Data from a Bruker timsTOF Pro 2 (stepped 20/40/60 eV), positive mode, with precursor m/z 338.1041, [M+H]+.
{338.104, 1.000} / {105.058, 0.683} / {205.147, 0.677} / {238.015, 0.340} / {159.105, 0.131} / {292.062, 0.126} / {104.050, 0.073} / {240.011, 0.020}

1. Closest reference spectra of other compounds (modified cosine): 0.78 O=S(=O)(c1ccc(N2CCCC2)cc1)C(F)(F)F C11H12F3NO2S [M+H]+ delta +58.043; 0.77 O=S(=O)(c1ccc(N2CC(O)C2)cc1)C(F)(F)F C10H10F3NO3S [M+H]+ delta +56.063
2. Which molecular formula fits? C14H18F3NO3S
3. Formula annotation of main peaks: 238.015 C8H7F3NO2S+; 205.147 C13H19NO+; 105.058 C7H7N+
4. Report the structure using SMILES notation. CCOC1CCN(c2ccc(S(=O)(=O)C(F)(F)F)cc2)CC1
